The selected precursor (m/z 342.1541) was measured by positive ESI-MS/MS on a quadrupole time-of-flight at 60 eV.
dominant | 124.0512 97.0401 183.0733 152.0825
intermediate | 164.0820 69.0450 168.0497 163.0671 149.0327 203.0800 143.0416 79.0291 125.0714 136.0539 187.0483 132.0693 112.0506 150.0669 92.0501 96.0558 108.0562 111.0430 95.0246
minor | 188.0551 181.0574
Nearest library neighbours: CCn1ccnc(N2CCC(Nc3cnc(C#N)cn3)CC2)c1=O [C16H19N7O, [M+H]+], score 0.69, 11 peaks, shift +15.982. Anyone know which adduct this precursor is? [M+H]+. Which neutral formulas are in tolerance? C15H18F3N5O (+1.4 ppm), C16H23NO7 (-1.8 ppm), C14H22F3NO5 (+5.3 ppm), C14H28FNO3S2 (-7.7 ppm); 44 CHNOPSFCl formulas within 10 ppm. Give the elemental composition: C15H18F3N5O. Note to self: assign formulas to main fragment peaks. 183.0733 C9H9F2N2+, 164.0820 C8H10N3O+, 152.0825 C7H10N3O+, 124.0512 C5H6N3O+, 97.0401 C4H5N2O+. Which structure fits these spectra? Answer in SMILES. c1cn(CC)c(=O)c(NCC2CCc3nc(C(F)(F)F)cn3C2)n1.
